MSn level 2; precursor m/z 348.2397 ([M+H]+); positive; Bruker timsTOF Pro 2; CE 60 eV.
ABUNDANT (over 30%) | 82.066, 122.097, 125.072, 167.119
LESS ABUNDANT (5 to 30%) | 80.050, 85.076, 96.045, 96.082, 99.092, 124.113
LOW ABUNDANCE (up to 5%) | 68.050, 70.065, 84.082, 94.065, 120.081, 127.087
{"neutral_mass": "347.2321", "formula": "C18H29N5O2", "rdbe": "7", "smiles": "Cc1cc(CN2CCN(C(=O)NCC3CCN(C4CC4)C3)CC2)on1"}
